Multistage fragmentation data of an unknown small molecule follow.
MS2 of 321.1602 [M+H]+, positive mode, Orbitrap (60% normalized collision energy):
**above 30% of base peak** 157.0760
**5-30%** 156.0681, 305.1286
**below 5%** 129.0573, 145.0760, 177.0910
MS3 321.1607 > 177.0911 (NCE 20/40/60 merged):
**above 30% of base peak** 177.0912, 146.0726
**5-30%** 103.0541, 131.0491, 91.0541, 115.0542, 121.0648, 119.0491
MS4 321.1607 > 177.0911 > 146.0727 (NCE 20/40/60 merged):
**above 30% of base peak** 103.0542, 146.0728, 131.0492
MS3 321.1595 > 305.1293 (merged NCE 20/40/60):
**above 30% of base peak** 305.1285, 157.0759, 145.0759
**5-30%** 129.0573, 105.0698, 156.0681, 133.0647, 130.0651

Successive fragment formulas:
C20H21N2O2+ -(C9H8N2)-> C11H13O2+ -(CH3O)-> C10H10O+
C20H21N2O2+ -(CH4)-> C19H17N2O2+
Chemical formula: C20H20N2O2. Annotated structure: COc1cc2c(cc1OC)CN(c1ccnc3ccccc13)CC2.
